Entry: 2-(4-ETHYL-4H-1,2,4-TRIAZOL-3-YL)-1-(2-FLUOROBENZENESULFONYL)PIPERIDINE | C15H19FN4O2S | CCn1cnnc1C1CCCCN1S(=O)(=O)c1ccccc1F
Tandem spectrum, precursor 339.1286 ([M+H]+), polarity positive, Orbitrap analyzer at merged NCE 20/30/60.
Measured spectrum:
[55.0542,4]
[70.0398,24]
[82.0650,5]
[83.0728,6]
[93.0333,2]
[98.0711,73]
[111.0239,7]
[113.0396,6]
[121.0395,2]
[123.0351,30]
[158.9910,75]
[188.0177,2]
[242.0644,100]
[339.1283,97]
